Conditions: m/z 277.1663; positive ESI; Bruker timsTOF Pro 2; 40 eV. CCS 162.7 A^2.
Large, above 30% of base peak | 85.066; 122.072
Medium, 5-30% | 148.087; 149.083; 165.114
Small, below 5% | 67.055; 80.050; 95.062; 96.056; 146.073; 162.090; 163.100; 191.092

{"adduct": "[M+H]+", "candidate_formulas": "C14H20N4O2 (+1.4 ppm), C12H25N2O3P (-4.5 ppm), C13H25ClN2O2 (-5.2 ppm); 8 CHNOPSFCl formulas within 10 ppm", "formula": "C14H20N4O2", "fragments": "165.114 C8H13N4+; 149.083 C7H9N4+; 148.087 C8H10N3+; 122.072 C6H8N3+; 85.066 C5H9O+; 67.055 C5H7+", "groups": "amide, piperazine, pyrimidine", "smiles": "O=C(C1CCCCO1)N1CCN(c2ncccn2)CC1"}
